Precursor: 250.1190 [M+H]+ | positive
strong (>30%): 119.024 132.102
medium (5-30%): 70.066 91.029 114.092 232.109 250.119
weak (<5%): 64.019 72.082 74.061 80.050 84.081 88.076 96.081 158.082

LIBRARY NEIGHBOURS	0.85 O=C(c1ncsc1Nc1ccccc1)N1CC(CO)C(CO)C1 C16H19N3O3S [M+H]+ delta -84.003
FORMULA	C12H15N3O3
SMILES	CC1CN(C(=O)c2cc(C#N)c[nH]2)CC(CO)O1
INSTRUMENT	Bruker timsTOF Pro 2
COLLISION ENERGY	20/40/60 eV combined
CCS	159.5
